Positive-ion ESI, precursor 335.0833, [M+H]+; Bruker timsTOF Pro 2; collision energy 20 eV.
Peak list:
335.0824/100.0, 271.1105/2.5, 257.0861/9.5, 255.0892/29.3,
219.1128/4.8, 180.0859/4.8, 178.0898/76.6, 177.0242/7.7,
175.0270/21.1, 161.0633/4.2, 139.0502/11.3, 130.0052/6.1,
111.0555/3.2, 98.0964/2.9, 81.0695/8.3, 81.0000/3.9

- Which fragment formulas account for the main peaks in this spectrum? 255.0892 C12H16ClN2O2+, 178.0898 C7H16NO2S+, 175.0270 C6H8ClN2O2+, 139.0502 C6H7N2O2+, 81.0695 C6H9+
- State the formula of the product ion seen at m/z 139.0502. C6H7N2O2+
- Give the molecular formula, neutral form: C13H19ClN2O4S
- Structure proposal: Cc1noc(Cl)c1CC(=O)NC1CCCC(S(C)(=O)=O)C1
